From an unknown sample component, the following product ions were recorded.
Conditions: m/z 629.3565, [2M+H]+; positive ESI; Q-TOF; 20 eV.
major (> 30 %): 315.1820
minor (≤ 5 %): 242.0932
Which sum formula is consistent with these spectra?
C17H22N4O2
Write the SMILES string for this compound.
Cc1ccc(NC(=O)c2cn[nH]c2C)cc1C(=O)N(C)C(C)C
